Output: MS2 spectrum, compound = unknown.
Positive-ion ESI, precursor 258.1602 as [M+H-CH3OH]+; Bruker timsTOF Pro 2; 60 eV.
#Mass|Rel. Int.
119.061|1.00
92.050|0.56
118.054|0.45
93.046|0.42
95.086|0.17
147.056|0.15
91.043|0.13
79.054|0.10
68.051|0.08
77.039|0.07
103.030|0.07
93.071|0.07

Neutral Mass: 289.1790
Precursor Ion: C15H20N3O+
Formula: C16H23N3O2
Rdbe: 7
Smiles: COC1(CNC(=O)c2cnc(C3CC3)nc2)CCCCC1
Name: 2-cyclopropyl-N-[(1-methoxycyclohexyl)methyl]pyrimidine-5-carboxamide
